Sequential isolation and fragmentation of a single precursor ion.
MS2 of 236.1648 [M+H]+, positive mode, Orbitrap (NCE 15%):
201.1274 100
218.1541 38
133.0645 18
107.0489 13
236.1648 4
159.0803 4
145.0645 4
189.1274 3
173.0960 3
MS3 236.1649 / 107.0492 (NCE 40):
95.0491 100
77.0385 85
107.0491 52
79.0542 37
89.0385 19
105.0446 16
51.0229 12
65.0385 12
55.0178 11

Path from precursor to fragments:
C14H22NO2+, minus C7H15NO gives C7H7O+
Predicted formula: C14H21NO2. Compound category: Organooxygen compounds / Alcohols and polyols. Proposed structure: NCC(c1ccc(O)cc1)C1(O)CCCCC1.
